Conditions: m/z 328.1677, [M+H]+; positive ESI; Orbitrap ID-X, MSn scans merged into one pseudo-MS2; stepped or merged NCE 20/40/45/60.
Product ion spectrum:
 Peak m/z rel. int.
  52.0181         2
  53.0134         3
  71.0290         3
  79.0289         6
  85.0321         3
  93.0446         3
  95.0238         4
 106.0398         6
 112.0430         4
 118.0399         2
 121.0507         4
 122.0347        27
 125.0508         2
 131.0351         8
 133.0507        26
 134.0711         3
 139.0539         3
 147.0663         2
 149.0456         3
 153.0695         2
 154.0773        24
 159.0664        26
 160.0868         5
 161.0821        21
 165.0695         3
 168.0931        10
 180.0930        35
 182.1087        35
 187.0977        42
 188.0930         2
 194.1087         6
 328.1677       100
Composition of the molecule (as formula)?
C16H18FN7
SMILES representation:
CCc1ncnc(N2CCCN(c3nccc(C#N)n3)CC2)c1F
